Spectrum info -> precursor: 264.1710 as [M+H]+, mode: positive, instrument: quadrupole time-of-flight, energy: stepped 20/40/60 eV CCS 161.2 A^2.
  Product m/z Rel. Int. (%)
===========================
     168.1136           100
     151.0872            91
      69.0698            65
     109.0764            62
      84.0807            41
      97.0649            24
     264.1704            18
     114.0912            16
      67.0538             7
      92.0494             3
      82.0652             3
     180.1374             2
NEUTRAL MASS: 263.1634
CANDIDATE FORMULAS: C7H21N9S (-1.3 ppm), C14H21N3O2 (+1.3 ppm), C7H18FN9O (+7.2 ppm); 7 CHNOPSFCl formulas within 10 ppm
FORMULA: C14H21N3O2
GROUPS: amide
NAME: N-[1-(5-methyl-1,2,4-oxadiazol-3-yl)cyclopentyl]cyclopentanecarboxamide
SMILES: C1CCCC1C(=O)NC1(c2noc(C)n2)CCCC1
